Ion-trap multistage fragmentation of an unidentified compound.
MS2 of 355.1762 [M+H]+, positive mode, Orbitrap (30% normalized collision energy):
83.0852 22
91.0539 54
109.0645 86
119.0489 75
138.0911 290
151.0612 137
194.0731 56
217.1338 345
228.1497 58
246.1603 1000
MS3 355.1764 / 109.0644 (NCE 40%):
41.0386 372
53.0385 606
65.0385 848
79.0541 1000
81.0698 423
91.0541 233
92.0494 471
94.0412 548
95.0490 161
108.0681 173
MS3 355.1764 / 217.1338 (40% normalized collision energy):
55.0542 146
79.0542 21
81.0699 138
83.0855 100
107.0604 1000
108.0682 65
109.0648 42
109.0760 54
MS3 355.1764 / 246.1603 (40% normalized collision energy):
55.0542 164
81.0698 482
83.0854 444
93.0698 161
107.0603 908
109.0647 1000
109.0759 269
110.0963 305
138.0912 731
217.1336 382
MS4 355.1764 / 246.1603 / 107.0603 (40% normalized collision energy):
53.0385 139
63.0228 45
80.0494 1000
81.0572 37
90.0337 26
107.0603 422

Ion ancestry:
C19H23N4O3+, minus C12H14N4O2 gives C7H9O+
C19H23N4O3+, minus C6H6N2O2 gives C13H17N2O+
C19H23N4O3+, minus C5H3NO2 gives C14H20N3O+, minus C8H13NO gives C6H7N2+
Give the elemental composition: C19H22N4O3. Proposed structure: Cc1oncc1C(=O)Nc1ccc(NC(=O)C2CC23CCNCC3)cc1.
